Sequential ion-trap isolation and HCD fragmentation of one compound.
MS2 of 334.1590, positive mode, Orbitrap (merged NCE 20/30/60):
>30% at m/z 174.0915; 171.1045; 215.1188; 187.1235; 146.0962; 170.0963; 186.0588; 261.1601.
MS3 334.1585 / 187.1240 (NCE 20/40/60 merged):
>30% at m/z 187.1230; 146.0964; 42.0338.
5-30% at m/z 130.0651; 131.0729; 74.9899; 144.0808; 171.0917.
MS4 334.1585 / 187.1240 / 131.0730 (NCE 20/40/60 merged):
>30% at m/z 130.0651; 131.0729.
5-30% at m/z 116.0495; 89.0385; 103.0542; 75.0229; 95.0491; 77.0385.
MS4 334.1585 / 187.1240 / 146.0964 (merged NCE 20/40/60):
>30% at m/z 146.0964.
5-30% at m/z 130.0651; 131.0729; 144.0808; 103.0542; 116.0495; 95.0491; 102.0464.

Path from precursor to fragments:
C17H24N3O2S+, minus C5H9NO2S gives C12H15N2+, minus C3H6N gives C9H9N+
C17H24N3O2S+, minus C5H9NO2S gives C12H15N2+, minus C2H3N gives C10H12N+
adduct	[M+H]+
formula	C17H23N3O2S
smiles	CCOC(=O)C1=C(C)NC(SC)=NC1c1ccc(N(C)C)cc1
name	ethyl 4-[4-(dimethylamino)phenyl]-6-methyl-2-(methylsulfanyl)-1,4-dihydropyrimidine-5-carboxylate
